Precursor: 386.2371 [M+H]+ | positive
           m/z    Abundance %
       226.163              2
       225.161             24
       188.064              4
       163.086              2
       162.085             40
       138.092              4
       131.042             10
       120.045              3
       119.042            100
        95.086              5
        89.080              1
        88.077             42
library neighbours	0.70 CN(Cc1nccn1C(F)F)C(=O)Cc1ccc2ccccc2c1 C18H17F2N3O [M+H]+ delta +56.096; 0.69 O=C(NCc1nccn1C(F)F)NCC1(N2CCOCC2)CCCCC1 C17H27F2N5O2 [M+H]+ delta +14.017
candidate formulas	C19H33FN3O2P (+1.0 ppm), C18H29F2N5O2 (+2.3 ppm), C21H28FN5O (+5.3 ppm), C17H33F2NO6 (+5.8 ppm), C17H37Cl2N3O2 (+9.2 ppm); 43 CHNOPSFCl formulas within 10 ppm
formula	C18H29F2N5O2
smiles	CN(Cc1nccn1C(F)F)C(=O)NCC1(N2CCOCC2)CCCCC1
instrument	Bruker timsTOF Pro 2
collision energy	40 eV
ccs	185.4
